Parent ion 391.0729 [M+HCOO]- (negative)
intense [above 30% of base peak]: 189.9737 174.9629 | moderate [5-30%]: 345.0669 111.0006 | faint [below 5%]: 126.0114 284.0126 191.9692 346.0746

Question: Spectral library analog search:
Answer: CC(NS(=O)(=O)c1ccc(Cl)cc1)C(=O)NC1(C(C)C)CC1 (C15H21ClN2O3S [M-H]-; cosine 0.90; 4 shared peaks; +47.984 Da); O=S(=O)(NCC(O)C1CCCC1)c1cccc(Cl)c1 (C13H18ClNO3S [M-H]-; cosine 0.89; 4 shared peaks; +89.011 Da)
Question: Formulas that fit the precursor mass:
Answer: C14H19ClN2O4S (-2.0 ppm), C10H18ClF2N4O3P (-7.6 ppm), C10H19ClN2O9 (-9.3 ppm); 114 CHNOPSFCl formulas within 10 ppm
Question: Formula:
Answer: C14H19ClN2O4S
Question: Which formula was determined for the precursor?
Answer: C15H20ClN2O6S-
Question: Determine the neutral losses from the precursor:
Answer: CH2O2 (formic acid from the adduct) to 345.0669
Question: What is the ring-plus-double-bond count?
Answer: 6
Question: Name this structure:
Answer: 1-(4-chlorobenzenesulfonyl)-N-(2-hydroxyethyl)piperidine-4-carboxamide
Question: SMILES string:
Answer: O=C(NCCO)C1CCN(S(=O)(=O)c2ccc(Cl)cc2)CC1
Question: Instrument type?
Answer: Bruker timsTOF Pro 2
Question: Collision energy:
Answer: 40 eV
Question: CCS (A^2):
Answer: 185.6
